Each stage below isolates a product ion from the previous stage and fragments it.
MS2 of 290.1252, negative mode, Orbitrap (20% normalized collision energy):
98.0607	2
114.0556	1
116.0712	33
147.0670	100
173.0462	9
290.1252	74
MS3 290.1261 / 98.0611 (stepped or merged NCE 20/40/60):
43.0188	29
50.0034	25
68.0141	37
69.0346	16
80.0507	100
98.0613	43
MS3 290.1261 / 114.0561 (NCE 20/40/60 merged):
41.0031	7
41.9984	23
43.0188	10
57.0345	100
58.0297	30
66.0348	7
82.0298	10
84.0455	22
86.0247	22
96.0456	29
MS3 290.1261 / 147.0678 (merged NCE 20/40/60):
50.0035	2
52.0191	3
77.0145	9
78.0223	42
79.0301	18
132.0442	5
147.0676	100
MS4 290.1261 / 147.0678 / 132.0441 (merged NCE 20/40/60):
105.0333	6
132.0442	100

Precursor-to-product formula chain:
C13H16N5O3-, minus C8H8N4O2 gives C5H8NO-
C13H16N5O3-, minus C8H8N4O gives C5H8NO2-
C13H16N5O3-, minus C6H9NO3 gives C7H7N4-, minus CH3 gives C6H4N4-
adduct	[M-H]-
formula	C13H17N5O3
smiles	Cc1nc2ccc(NC(=O)N3CC(O)CC3CO)cn2n1
name	(2S,4S)-4-hydroxy-2-(hydroxymethyl)-N-{2-methyl-[1,2,4]triazolo[1,5-a]pyridin-6-yl}pyrrolidine-1-carboxamide
